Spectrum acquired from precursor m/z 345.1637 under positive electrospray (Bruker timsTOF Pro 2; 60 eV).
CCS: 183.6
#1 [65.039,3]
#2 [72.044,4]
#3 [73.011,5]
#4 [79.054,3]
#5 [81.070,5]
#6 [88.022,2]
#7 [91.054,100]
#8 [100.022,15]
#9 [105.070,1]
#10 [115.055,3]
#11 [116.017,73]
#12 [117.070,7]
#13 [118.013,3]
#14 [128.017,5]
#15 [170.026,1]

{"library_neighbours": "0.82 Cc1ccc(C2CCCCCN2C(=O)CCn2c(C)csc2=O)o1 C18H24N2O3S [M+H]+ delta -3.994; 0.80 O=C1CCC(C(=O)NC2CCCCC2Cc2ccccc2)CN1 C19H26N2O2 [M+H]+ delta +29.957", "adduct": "[M+H]+", "candidate_formulas": "C19H24N2O2S (+1.7 ppm), C17H26FO4P (+3.3 ppm), C11H28N4O4S2 (+3.6 ppm), C10H23F2N6O3P (+7.8 ppm); 63 CHNOPSFCl formulas within 10 ppm", "formula": "C19H24N2O2S", "smiles": "Cc1csc(=O)n1CCC(=O)NCC1(c2ccccc2)CCCC1"}
